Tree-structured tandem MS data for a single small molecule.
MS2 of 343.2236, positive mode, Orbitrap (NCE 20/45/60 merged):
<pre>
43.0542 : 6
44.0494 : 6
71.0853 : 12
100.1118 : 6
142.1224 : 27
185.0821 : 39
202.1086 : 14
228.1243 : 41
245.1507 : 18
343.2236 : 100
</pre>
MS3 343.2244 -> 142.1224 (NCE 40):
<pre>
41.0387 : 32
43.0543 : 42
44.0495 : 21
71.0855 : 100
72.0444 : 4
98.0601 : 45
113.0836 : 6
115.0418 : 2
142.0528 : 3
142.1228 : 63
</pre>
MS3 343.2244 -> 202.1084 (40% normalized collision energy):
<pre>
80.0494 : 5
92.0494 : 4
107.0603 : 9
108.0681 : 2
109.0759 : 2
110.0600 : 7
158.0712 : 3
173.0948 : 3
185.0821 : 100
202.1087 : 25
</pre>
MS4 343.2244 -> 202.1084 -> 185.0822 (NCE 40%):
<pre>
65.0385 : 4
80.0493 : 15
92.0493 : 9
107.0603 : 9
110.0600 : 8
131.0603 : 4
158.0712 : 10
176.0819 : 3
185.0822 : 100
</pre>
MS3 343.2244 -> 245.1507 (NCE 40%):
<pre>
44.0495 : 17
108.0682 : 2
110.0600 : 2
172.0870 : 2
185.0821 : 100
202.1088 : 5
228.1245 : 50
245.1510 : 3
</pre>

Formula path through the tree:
C18H27N6O+ -(C10H11N5)-> C8H16NO+
C18H27N6O+ -(C8H15NO)-> C10H12N5+ -(H3N)-> C10H9N4+
C18H27N6O+ -(C6H10O)-> C12H17N6+
1. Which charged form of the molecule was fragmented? [M+H]+
2. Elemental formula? C18H26N6O
3. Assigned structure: c1ccc(C)nc1Nc1ccc(NCCNC(=O)C(CC)CC)nn1
